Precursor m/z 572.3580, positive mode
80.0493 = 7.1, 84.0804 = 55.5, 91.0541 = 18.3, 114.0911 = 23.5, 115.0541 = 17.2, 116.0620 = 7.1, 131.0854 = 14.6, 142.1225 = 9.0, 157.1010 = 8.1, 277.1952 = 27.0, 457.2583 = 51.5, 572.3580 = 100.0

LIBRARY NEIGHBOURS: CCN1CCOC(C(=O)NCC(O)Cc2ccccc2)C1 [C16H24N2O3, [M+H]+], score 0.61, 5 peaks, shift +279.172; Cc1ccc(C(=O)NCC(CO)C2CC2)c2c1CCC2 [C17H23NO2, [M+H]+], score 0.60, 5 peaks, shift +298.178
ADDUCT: [M+H]+
FORMULA: C33H49NO7
DIAGNOSTIC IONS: 91.0541 = benzyl/tropylium; 84.0804 = tetrahydropyridinium (piperidine type)
RDBE: 10
SMILES: Cc1c(C(C)C2NCC(C)CC2O)ccc2c1CC1C2CC=C2CC(OC3OC(CO)C(O)C(O)C3O)CCC21C
NAME: Veratrosine
MAIN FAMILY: Melanthiaceae
INSTRUMENT: Orbitrap ID-X, MSn scans merged into one pseudo-MS2
COLLISION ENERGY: stepped or merged NCE 20/40/45/60
